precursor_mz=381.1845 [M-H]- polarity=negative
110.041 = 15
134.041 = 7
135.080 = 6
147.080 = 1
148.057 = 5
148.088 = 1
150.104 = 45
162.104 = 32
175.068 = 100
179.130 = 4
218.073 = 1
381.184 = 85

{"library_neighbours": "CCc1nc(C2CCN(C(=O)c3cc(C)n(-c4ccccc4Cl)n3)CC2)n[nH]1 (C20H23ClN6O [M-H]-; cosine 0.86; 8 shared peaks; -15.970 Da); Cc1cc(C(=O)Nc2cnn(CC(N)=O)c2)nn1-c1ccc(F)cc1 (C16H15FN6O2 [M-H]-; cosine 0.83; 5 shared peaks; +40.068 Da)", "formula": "C20H23FN6O", "fragments": "179.130 C9H15N4-; 175.068 C10H8FN2-; 162.104 C9H12N3-; 150.104 C8H12N3-", "smiles": "c1cc(-n2nc(C(=O)N3CCC(c4n[nH]c(CC)n4)CC3)cc2C)ccc1F", "name": "4-(5-ethyl-1H-1,2,4-triazol-3-yl)-1-[1-(4-fluorophenyl)-5-methyl-1H-pyrazole-3-carbonyl]piperidine", "instrument": "Bruker timsTOF Pro 2", "collision_energy": "40 eV", "ccs": "208.9"}
